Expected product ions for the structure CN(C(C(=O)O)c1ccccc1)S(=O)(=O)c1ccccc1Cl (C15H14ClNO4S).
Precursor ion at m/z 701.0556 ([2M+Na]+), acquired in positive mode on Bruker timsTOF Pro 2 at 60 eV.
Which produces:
m/z | Intensity | annotation
:-: | :-: | :-:
77.0398 | 4 | C6H5+
79.0552 | 4 | C6H7+
107.0493 | 7 | C7H7O+
129.0319 | 18 | C7H6NaO+
135.0447 | 59 | C8H7O2+
227.9868 | 100 | 
CCS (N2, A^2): 250.8
